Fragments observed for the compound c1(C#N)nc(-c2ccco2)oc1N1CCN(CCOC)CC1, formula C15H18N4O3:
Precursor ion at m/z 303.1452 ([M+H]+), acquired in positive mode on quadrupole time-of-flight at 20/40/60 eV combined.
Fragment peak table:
303.146 (100), 271.120 (58), 244.102 (7), 159.020 (6), 131.025 (24), 111.092 (4), 95.013 (7), 84.081 (3)
CCS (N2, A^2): 177.5
